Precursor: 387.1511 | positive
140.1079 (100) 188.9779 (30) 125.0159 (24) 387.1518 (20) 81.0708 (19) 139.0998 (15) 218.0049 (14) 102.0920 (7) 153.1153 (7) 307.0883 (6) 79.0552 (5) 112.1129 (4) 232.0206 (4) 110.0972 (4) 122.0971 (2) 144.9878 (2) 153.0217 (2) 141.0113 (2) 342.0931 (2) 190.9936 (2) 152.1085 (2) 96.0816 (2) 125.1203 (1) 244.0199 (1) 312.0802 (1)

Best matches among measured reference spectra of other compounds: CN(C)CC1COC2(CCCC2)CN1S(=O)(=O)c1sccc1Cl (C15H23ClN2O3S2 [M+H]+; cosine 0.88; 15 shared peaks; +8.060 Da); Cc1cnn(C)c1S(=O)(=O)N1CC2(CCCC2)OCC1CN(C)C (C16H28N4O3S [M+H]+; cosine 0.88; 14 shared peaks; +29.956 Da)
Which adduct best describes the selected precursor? [M+H]+
Neutral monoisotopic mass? 386.1431
Elemental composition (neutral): C18H27ClN2O3S
Which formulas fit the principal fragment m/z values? 307.0883 C12H20ClN2O3S+, 188.9779 C7H6ClO2S+, 153.1153 C9H15NO+, 140.1079 C8H14NO+, 139.0998 C8H13NO+, 125.0159 C7H6Cl+, 102.0920 C5H12NO+, 81.0708 C6H9+
Diagnostic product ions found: 125.0159 = chlorobenzyl
What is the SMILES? Cc1cccc(Cl)c1S(=O)(=O)N1CC2(CCCC2)OCC1CN(C)C
Instrument: Bruker timsTOF Pro 2
Energy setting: 40 eV
Collision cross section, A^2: 182.1
